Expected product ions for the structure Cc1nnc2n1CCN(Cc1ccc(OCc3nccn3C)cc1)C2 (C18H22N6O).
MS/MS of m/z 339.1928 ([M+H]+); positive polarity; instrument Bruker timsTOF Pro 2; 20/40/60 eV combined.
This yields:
[95.0616, 29] (C5H7N2+), [96.0693, 25] (C5H8N2+), [110.0721, 6] (C5H8N3+), [111.0801, 16], [138.0909, 10], [201.1031, 47] (C12H13N2O+), [233.1519, 12], [339.1935, 100] (C18H23N6O+).
Ion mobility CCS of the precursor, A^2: 169.8
